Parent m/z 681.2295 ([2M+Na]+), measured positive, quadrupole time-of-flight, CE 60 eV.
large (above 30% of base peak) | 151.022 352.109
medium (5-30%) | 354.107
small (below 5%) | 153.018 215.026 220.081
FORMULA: C17H19N3O2S
